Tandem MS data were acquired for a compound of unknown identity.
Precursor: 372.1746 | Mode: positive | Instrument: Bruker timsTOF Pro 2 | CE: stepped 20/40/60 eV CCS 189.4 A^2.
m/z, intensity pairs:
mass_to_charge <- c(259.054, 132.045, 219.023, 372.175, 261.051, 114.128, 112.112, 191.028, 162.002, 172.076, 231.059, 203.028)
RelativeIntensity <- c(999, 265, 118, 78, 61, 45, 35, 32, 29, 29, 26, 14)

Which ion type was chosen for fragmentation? [M+H]+. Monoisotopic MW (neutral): 371.1667. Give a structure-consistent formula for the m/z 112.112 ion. C7H14N+. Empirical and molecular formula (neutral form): C20H25N3O2S. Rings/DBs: 10. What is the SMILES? C=CCn1c(SCC(=O)N2CCCCC2CC)nc2ccccc2c1=O.
